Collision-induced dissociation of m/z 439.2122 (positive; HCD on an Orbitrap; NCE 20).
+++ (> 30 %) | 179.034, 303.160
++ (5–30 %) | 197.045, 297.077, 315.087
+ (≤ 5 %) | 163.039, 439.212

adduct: [M+H]+
formula: C26H30O6
smiles: C=C(C)C(CC=C(C)C)Cc1c(O)cc(OC)c2c1OC(c1ccc(O)cc1O)CC2=O
name: Kurarinone
main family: Fabaceae
